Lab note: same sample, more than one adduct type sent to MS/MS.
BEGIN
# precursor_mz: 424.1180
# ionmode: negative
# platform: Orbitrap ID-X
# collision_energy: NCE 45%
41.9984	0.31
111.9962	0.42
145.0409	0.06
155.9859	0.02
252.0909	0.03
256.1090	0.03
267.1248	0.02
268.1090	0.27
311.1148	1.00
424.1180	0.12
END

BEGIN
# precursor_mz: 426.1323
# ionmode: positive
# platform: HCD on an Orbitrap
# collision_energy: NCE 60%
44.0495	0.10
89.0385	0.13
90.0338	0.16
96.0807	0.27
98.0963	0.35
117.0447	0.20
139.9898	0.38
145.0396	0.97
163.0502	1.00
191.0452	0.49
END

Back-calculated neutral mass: 425.1253 from 424.1180 as [M-H]-, 425.1250 from 426.1323 as [M+H]+.
1. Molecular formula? C21H20ClN5O3
2. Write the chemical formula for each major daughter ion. from the [M+H]+ precursor, 145.0396 C8H5N2O+; 139.9898 C6H3ClNO+; 117.0447 C7H5N2+; 98.0963 C6H12N+; 96.0807 C6H10N+
3. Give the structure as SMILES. n1ccc(C(=O)NCC2CCCN(C(=O)c3n[nH]c4ccccc4c3=O)C2)c(Cl)c1
